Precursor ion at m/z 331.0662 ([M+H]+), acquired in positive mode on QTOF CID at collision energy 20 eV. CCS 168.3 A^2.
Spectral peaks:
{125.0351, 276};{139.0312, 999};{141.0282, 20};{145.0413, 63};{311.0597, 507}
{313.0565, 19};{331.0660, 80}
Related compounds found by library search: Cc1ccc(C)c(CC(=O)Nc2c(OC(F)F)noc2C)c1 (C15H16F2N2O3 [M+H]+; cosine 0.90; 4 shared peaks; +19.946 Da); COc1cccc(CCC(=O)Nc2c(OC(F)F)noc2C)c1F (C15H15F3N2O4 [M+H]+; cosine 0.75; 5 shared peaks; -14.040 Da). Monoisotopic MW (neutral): 330.0583. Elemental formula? C14H13ClF2N2O3. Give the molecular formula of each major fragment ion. 311.0597 C14H13ClFN2O3+; 125.0351 C5H5N2O2+. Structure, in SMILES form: FC(F)Oc1noc(C)c1NC(=O)Cc1cccc(C)c1Cl.
